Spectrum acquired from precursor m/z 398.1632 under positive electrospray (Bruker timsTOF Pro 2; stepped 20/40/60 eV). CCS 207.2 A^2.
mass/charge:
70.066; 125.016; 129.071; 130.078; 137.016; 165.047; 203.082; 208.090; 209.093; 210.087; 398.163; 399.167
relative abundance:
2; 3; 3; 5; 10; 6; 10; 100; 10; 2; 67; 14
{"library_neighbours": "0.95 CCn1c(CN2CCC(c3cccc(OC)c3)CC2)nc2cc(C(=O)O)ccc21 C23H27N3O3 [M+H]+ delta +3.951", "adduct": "[M+H]+", "formula": "C22H24ClN3O2", "diagnostic_ions": "125.016 = chlorobenzyl", "smiles": "CCn1c(CN2CCC(c3ccc(Cl)cc3)CC2)nc2cc(C(=O)O)ccc21", "name": "2-{[4-(4-chlorophenyl)piperidin-1-yl]methyl}-1-ethyl-1H-1,3-benzodiazole-5-carboxylic acid"}
